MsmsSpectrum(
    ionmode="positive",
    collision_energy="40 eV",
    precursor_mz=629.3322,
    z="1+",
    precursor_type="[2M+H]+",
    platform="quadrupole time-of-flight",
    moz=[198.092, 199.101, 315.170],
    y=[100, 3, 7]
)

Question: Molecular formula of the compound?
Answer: C18H22N2O3
Question: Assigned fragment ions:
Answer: 315.170 C18H23N2O3+; 198.092 C13H12NO+
Question: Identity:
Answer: methyl 2-{N-ethyl-1-[1-methyl-5-(3-methylphenyl)-1H-pyrrol-2-yl]formamido}acetate
Question: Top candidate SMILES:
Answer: CCN(CC(=O)OC)C(=O)c1ccc(-c2cccc(C)c2)n1C
